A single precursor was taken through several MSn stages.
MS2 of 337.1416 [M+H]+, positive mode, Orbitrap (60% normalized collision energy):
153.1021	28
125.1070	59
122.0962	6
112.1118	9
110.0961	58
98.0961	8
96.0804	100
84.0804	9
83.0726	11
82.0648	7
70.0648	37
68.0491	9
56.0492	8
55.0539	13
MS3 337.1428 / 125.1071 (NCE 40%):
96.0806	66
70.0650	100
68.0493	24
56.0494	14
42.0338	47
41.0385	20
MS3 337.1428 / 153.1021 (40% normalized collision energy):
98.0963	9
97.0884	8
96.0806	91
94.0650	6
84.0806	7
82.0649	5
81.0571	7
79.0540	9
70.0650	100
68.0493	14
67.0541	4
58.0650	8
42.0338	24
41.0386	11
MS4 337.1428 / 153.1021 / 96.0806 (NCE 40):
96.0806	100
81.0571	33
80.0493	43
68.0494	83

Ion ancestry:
C16H22ClN4O2+, minus C9H9ClN2O2 gives C7H13N2+
C16H22ClN4O2+, minus C8H9ClN2O gives C8H13N2O+, minus C2H3NO gives C6H10N+
formula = C16H21ClN4O2
smiles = O=C1C(N2CCC(Oc3ncc(Cl)cn3)CC2)CCN1C1CC1
